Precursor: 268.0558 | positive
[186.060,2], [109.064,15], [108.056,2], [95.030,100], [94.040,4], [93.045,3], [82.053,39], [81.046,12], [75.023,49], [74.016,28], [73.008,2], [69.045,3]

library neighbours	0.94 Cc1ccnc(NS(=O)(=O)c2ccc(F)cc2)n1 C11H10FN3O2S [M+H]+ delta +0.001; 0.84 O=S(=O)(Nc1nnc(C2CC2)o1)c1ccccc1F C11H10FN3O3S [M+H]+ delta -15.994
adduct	[M+H]+
formula	C11H10FN3O2S
name	3-fluoro-N-(4-methylpyrimidin-2-yl)benzene-1-sulfonamide
smiles	Cc1ccnc(NS(=O)(=O)c2cccc(F)c2)n1
instrument	Bruker timsTOF Pro 2
collision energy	60 eV
ccs	154.1
